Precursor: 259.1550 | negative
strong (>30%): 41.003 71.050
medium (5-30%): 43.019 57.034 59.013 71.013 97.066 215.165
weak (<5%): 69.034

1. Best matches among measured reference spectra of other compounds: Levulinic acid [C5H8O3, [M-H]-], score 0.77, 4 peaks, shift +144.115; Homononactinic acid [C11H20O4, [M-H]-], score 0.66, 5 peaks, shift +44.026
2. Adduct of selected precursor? [M-H]-
3. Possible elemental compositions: C13H24O5 (-0.4 ppm), C7H17FN10 (+0.4 ppm), C9H20F4N4 (-0.5 ppm); 5 CHNOPSFCl formulas within 5 ppm
4. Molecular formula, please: C13H24O5
5. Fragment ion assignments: 215.165 C12H23O3-; 71.050 C4H7O-; 71.013 C3H3O2-; 57.034 C3H5O-; 41.003 C2HO-
6. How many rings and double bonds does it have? 2
7. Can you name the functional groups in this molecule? carboxylic acid, alcohol
8. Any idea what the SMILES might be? OC(=O)C(CCCCCCC(C)O)CCC(=O)O
9. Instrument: Orbitrap ID-X
10. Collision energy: 60% (normalized)
